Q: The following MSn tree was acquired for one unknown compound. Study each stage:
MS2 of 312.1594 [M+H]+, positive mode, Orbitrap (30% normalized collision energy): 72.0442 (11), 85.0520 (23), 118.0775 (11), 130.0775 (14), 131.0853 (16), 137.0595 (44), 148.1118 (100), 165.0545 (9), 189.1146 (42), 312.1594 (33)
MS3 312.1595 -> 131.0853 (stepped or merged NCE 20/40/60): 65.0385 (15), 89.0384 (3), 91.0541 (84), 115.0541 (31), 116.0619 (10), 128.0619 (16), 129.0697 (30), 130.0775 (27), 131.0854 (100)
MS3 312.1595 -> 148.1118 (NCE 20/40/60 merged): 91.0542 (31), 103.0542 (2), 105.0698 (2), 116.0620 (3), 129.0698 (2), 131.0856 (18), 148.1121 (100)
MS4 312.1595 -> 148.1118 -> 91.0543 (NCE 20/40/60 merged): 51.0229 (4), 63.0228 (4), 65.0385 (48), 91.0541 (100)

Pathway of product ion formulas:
C19H22NO3+ -(C9H11NO3)-> C10H11+
C19H22NO3+ -(C9H8O3)-> C10H14N+ -(C3H7N)-> C7H7+
FORMULA: C19H21NO3
SMILES: COc1ccc(OCC(=O)N2CCC(c3ccccc3)C2)cc1
